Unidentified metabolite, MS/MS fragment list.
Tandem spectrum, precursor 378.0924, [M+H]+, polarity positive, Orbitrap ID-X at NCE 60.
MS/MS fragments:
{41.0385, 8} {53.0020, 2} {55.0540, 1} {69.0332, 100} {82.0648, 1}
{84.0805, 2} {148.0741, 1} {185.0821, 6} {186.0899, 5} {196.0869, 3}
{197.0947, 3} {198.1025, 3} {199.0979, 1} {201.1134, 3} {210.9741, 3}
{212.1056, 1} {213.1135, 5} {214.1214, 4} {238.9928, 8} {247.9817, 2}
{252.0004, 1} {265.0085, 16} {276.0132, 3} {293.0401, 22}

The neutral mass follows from [M+H]+ as 378.0924 - 1.0073 = 377.0851 Da.
Allowing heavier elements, C16H20BrN5O fits at 0.0 ppm (RDBE 9).
Consistent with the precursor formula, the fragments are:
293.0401 C12H14BrN4+, loss of C4H7NO
265.0085 C10H10BrN4+, loss of C6H11NO
238.9928 C8H8BrN4+, loss of C8H13NO
213.1135 C12H13N4+, loss of C4H8BrNO
201.1134 C11H13N4+, loss of C5H8BrNO
186.0899 C10H10N4+, loss of C6H11BrNO
185.0821 C10H9N4+, loss of C6H12BrNO
69.0332 C4H5O+, loss of C12H16BrN5
41.0385 C3H5+, loss of C13H16BrN5O
Substructure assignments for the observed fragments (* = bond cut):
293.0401 *c1c[nH]c2ncc(Br)c(N3CCCC(N)C3)c12
213.1135 *c1cnc2[nH]cc(*)c2c1N1CCCC(N)C1
69.0332 *C(=O)C1CC1
Match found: C16H20BrN5O / NC1CCCN(c2c(Br)cnc3[nH]cc(NC(=O)C4CC4)c23)C1
